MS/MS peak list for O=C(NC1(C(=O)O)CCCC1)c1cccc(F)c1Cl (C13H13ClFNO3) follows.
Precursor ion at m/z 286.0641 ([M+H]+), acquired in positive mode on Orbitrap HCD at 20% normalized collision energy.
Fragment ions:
over 30%:
156.985 [C7H3ClFO+] 240.059 [C12H12ClFNO+]
5 to 30%:
84.081 [C5H10N+]
up to 5%:
116.070 [C5H10NO2+] 268.053 [C13H12ClFNO2+] 286.064 [C13H14ClFNO3+]
